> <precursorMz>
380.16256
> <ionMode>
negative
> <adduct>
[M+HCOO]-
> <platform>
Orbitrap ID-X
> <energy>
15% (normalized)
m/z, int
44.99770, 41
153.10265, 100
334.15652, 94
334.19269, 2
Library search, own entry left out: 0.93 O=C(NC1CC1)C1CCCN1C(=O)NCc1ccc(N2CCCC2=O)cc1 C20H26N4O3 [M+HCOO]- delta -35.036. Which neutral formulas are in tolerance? C15H24F3N3S (+0.2 ppm), C17H22FN3O3 (-0.5 ppm), C18H26NO3P (-2.0 ppm), C19H26ClNO2 (-2.5 ppm), C12H25N5O4S (+4.9 ppm); 21 CHNOPSFCl formulas within 5 ppm. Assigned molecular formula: C17H22FN3O3. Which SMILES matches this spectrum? COc1ccc(CNC(=O)N2CCCC2C(=O)NC2CC2)cc1F.
